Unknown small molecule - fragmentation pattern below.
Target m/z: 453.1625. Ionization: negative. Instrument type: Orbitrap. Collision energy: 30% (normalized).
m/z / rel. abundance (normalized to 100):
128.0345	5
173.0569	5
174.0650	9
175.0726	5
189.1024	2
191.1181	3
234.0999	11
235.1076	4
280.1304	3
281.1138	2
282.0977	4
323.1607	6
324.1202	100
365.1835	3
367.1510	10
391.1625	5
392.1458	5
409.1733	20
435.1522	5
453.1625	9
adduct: [M-H]-
neutral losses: CO2 (carbon dioxide) to 409.1733
formula: C20H22N8O5
rdbe: 14
groups: carboxylic acid, amide, aniline nitrogen, benzene ring, pyrimidine
smiles: CN(Cc1cnc2nc(N)nc(N)c2n1)c1ccc(C(=O)NC(CCC(=O)O)C(=O)O)cc1
name: methotrexate
